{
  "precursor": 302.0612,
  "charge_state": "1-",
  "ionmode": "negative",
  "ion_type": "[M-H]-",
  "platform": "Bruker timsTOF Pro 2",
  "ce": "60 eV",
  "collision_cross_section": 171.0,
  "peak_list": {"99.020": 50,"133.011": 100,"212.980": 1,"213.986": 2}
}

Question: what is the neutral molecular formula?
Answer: C14H13N3O3S
Question: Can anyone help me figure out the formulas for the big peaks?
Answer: 133.011 C8H5S-; 99.020 C3H3N2O2-
Question: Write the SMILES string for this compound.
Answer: O=C(NCCN1C(=O)CNC1=O)c1csc2ccccc12
